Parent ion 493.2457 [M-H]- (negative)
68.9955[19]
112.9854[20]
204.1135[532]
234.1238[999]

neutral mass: 494.2529
formula: C27H34N4O5
precursor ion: C27H33N4O5-
smiles: COc1ccc(C(=O)C2CCN(CC(=O)N(Cc3nc4c(c(=O)[nH]3)COCC4)CC3CC3)CC2)cc1
name: NVP-TNKS656
instrument: Orbitrap ID-X
collision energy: NCE 45
